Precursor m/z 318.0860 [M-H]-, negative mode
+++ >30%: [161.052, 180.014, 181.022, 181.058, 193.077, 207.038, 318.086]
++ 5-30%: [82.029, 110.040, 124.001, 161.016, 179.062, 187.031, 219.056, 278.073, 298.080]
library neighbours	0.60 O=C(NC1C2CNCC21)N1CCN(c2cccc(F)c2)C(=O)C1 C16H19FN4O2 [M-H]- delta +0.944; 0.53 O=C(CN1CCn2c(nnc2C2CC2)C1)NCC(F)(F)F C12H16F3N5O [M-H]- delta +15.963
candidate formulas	C9H21NO9S (-1.3 ppm), C15H23Cl2NS (+1.4 ppm), C13H13F4N3O2 (-3.5 ppm), C8H19FN3O7P (-3.7 ppm), C8H19F2N5O2S2 (-4.8 ppm); 31 CHNOPSFCl formulas within 5 ppm
formula	C13H13F4N3O2
fragments	298.080 C13H11F3N3O2-; 124.001 C3HF3NO-; 82.029 C4H4NO-
smiles	O=C(CN1CCN(c2ccc(F)cc2)C1=O)NCC(F)(F)F
instrument	Orbitrap ID-X
collision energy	NCE 30
